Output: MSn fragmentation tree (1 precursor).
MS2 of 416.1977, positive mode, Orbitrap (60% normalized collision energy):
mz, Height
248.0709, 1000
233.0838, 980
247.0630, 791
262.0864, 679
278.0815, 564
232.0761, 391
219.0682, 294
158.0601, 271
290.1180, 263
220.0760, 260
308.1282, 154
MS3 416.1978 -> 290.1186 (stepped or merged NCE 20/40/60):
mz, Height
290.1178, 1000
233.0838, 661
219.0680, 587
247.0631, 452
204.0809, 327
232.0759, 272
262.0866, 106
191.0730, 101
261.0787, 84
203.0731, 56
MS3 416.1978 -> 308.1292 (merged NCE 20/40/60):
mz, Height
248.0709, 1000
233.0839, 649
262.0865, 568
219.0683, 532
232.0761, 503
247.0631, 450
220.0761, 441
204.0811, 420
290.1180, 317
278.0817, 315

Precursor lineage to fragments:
C25H26N3O3+ -(C6H10N2O)-> C19H16NO2+
C25H26N3O3+ -(C6H8N2)-> C19H18NO3+
{"adduct": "[M+H]+", "formula": "C25H25N3O3", "smiles": "CCOc1cc(C(Nc2cc(C)ccn2)c2ccc3cccnc3c2O)ccc1OC"}
